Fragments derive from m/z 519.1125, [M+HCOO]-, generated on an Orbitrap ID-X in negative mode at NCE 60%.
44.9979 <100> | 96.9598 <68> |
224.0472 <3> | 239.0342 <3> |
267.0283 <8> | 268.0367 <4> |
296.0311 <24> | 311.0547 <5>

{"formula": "C23H22O11", "class": "Isoflavonoids / Isoflavonoid O-glycosides", "np_class": "Shikimates and Phenylpropanoids / Isoflavonoids", "smiles": "COc1c2c(cc3occ(-c4ccc(OC5OC(CO)C(O)C(O)C5O)cc4)c(=O)c13)OCO2", "name": "5-Methoxy-4'-(beta-D-glucopyranosyloxy)-6,7-(methylenedioxy)isoflavone"}
